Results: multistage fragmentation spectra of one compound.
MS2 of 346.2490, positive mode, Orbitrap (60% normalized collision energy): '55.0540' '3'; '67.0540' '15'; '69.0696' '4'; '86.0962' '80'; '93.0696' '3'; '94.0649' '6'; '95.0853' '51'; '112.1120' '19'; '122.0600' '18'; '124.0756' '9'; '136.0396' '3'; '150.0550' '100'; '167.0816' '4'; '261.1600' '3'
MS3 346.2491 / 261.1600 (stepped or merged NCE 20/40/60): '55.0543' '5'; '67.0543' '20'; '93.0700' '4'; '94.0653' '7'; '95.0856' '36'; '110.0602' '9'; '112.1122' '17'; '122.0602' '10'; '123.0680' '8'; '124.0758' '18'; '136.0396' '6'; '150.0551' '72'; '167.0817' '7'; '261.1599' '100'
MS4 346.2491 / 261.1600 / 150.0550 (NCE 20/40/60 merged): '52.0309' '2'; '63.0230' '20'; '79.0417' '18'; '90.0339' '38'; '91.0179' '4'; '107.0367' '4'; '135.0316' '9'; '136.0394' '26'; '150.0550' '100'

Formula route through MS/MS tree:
C20H32N3O2+, minus C5H11N gives C15H21N2O2+, minus C7H13N gives C8H8NO2+
Adduct: [M+H]+
Formula: C20H31N3O2
Smiles: COc1ccc(CC(=O)NCC2(N3CCCCC3)CCCCC2)nc1
